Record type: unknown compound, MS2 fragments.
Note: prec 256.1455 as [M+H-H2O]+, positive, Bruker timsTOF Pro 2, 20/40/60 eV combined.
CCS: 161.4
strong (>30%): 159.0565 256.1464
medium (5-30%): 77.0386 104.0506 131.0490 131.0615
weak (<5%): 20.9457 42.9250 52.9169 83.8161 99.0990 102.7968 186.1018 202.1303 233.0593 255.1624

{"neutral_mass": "273.1477", "precursor_ion": "C15H18N3O+", "fragments": "159.0565 C9H7N2O+, 104.0506 C7H6N+, 77.0386 C6H5+", "diagnostic_ions": "77.0386 = phenyl", "formula": "C15H19N3O2", "rdbe": "8", "groups": "amide; alcohol; benzene ring; pyrrolidine; pyrazole", "smiles": "Cc1cc(C(=O)N2CCCC2(C)CO)c2n[nH]cc2c1"}
